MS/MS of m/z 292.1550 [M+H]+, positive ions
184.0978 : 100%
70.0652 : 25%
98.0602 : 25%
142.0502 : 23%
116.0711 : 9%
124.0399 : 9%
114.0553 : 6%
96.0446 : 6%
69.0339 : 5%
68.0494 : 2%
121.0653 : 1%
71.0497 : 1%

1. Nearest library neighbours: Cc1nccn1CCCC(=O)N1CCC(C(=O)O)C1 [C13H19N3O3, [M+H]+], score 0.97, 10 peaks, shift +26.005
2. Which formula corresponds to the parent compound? C16H21NO4
3. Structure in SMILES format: Cc1cccc(OCCCC(=O)N2CCC(C(=O)O)C2)c1
4. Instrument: Bruker timsTOF Pro 2
5. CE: 40 eV
6. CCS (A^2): 172.7
